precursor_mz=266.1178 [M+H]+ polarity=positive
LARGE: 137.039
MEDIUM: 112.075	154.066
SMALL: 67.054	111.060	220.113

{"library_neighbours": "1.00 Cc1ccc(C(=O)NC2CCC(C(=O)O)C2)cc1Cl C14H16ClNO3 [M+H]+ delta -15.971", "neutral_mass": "265.1114", "candidate_formulas": "C17H15NO2 (+0.9 ppm), C9H16F5NO2 (+1.5 ppm), C9H19N3O4S (+3.4 ppm), C14H16FNO3 (-3.4 ppm), C12H16ClN5 (+4.2 ppm); 11 CHNOPSFCl formulas within 5 ppm", "formula": "C14H16FNO3", "groups": "carboxylic acid, amide, benzene ring, aryl fluoride", "smiles": "Cc1ccc(F)cc1C(=O)NC1CCC(C(=O)O)C1", "instrument": "Orbitrap ID-X", "collision_energy": "30% (normalized)"}
